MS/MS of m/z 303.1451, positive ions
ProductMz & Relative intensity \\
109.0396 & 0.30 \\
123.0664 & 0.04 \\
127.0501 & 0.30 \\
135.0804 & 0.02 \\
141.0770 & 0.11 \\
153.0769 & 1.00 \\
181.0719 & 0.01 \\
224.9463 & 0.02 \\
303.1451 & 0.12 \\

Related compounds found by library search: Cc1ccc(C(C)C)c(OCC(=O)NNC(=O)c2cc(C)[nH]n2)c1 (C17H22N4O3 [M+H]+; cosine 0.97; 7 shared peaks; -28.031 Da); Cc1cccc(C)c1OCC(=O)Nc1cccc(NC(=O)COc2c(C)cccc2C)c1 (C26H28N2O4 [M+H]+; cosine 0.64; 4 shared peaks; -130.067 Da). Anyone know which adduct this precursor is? [M+H]+. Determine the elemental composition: C15H18N4O3. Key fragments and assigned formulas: 153.0769 C6H9N4O+; 141.0770 C5H9N4O+; 123.0664 C5H7N4+; 109.0396 C5H5N2O+. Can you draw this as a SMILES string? CCc1ccc(OCC(=O)NNC(=O)c2cc(C)[nH]n2)cc1. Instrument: Orbitrap ID-X. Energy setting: 15% (normalized).
